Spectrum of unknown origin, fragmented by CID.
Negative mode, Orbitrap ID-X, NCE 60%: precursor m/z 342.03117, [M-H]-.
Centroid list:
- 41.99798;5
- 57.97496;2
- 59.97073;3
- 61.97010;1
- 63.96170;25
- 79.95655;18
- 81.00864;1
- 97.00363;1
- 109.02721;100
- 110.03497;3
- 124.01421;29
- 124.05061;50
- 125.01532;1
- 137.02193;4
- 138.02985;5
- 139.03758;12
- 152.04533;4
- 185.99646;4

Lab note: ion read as [M-H]-, so M = 342.03117 + 1.0073 = 343.0384 Da.
Accurate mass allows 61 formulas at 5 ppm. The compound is C13H14ClN3O4S (-2.6 ppm, 8 rings plus double bonds).
Product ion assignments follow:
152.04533 C6H6N3O2-, loss of C7H7ClO2S
139.03758 C5H5N3O2-, loss of C8H8ClO2S
138.02985 C5H4N3O2-, loss of C8H9ClO2S
137.02193 C5H3N3O2-, loss of C8H10ClO2S
124.05061 C5H6N3O-, loss of C8H7ClO3S
109.02721 C4H3N3O-, loss of C9H10ClO3S
79.95655 O3S-, loss of C13H13ClN3O
63.96170 O2S-, loss of C13H13ClN3O2
Formula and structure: C13H14ClN3O4S; COc1ncc(NS(=O)(=O)Cc2cccc(Cl)c2)c(OC)n1
